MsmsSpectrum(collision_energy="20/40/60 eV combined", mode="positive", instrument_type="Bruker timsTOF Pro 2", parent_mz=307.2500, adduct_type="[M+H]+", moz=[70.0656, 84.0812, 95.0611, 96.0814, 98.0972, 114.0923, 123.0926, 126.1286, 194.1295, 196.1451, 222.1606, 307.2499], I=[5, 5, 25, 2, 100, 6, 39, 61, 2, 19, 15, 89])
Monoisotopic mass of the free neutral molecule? 306.2420
Which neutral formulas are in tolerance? C14H31FN4O2 (-1.2 ppm), C17H30N4O (+2.5 ppm), C16H34O5 (+6.9 ppm); 7 CHNOPSFCl formulas within 10 ppm
Write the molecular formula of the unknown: C17H30N4O
Give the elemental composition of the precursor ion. C17H31N4O+
Which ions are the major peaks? 126.1286 C8H16N+, 123.0926 C7H11N2+, 98.0972 C6H12N+
Assigned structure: Cn1cc(C2(C)CN(CCCN3CCCCC3)CCO2)cn1
Give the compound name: 2-methyl-2-(1-methyl-1H-pyrazol-4-yl)-4-[3-(piperidin-1-yl)propyl]morpholine
